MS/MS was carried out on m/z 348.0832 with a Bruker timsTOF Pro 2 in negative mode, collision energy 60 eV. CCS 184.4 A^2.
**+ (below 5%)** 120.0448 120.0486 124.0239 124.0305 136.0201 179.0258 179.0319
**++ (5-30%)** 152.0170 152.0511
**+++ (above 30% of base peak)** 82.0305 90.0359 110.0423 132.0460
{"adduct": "[M-H]-", "neutral_mass": "349.0896", "precursor_ion": "C16H15FN3O3S-", "fragments": "179.0258 C8H4FN2O2-; 152.0170 C7H6NOS-; 136.0201 C7H3FNO-; 132.0460 C8H6NO-; 110.0423 C6H5FN-", "formula": "C16H16FN3O3S", "rdbe": "10", "groups": "amide; benzene ring; thiophene; aryl fluoride", "smiles": "C(N)(=O)c1c(NC(=O)c2cc(NC(C)=O)ccc2F)sc(C)c1C", "name": "2-(5-acetamido-2-fluorobenzamido)-4,5-dimethylthiophene-3-carboxamide"}
